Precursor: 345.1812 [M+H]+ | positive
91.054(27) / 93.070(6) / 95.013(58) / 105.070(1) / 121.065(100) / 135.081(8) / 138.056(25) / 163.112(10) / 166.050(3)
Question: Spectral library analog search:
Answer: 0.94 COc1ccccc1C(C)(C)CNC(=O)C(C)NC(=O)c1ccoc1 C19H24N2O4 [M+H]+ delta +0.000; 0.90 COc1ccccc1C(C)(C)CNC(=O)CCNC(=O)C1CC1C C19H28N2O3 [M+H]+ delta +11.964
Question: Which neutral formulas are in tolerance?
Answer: C19H24N2O4 (+0.9 ppm), C12H24N8O2S (-1.1 ppm), C16H28N2O4S (-8.9 ppm); 51 CHNOPSFCl formulas within 10 ppm
Question: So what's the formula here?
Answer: C19H24N2O4
Question: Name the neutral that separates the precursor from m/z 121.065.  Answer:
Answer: C11H16N2O3
Question: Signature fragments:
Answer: 91.054 = benzyl/tropylium
Question: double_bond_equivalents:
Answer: 9
Question: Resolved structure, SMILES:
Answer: COc1ccccc1CC(C)(C)NC(=O)C(C)NC(=O)c1ccoc1
Question: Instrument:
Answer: Bruker timsTOF Pro 2
Question: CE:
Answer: 40 eV
Question: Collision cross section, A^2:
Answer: 183.6
